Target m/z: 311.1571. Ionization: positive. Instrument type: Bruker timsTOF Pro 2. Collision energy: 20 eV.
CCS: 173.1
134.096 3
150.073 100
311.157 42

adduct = [M+H]+
formula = C16H20F2N2O2
fragments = 150.073 C6H10F2NO+; 134.096 C9H12N+
smiles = O=C(CN1CC(F)(F)CC1CO)N1CCc2ccccc2C1
